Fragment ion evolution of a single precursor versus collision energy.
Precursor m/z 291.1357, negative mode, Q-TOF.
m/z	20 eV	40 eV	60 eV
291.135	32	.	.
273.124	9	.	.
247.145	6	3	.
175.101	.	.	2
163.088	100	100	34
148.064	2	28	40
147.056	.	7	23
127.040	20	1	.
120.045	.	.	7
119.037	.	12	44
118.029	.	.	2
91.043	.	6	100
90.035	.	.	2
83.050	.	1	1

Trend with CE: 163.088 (C9H11N2O-) dominant early, 91.043 (C6H5N-) dominant late.
{"adduct": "[M-H]-", "formula": "C15H20N2O4", "name": "3-{[4-(dimethylcarbamoyl)phenyl]carbamoyl}-2,2-dimethylpropanoic acid", "smiles": "CN(C)C(=O)c1ccc(NC(=O)CC(C)(C)C(=O)O)cc1"}
